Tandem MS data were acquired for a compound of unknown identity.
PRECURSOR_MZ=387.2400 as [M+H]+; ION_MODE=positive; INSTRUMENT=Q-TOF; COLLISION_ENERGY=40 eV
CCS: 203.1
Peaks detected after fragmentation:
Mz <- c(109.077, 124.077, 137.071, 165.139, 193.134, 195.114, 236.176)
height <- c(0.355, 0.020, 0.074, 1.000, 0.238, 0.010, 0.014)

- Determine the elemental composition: C21H30N4O3
- Assigned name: 2-{2-[3,5-dimethyl-1-(2-methylpropyl)-1H-pyrazol-4-yl]-N-methylacetamido}-N-(4-methoxyphenyl)acetamide
- Best-matching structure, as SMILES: COc1ccc(NC(=O)CN(C)C(=O)Cc2c(C)nn(CC(C)C)c2C)cc1
